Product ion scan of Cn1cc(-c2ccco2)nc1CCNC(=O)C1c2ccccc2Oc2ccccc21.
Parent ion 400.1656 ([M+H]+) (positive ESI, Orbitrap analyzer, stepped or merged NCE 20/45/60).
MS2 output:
mz,intensity,formula
94.0650,11,C6H8N+
122.0601,2,C7H8NO+
146.0839,5,C9H10N2+
147.0917,15,C9H11N2+
162.0789,4,C9H10N2O+
175.0867,90,C10H11N2O+
181.0649,93,C13H9O+
192.1133,3,C10H14N3O+
400.1649,100,C24H22N3O3+
